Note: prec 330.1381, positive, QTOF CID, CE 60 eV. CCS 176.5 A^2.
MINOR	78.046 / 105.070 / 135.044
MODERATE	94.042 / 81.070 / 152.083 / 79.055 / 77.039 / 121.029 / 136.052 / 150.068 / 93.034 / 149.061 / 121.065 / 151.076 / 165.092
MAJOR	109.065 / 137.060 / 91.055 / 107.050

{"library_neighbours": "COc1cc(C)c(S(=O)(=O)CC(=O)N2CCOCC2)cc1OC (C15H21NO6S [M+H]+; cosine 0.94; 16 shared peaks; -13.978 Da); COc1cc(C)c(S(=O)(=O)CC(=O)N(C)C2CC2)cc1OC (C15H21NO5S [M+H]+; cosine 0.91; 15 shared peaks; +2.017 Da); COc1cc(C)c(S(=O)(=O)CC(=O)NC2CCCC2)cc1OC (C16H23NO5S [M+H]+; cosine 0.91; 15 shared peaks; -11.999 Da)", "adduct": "[M+H]+", "neutral_mass": "329.1297", "formula": "C15H23NO5S", "diagnostic_ions": "77.039 = phenyl", "smiles": "COc1cc(C)c(S(=O)(=O)CC(=O)N(C)C(C)C)cc1OC", "name": "2-(4,5-dimethoxy-2-methylbenzenesulfonyl)-N-methyl-N-(propan-2-yl)acetamide"}
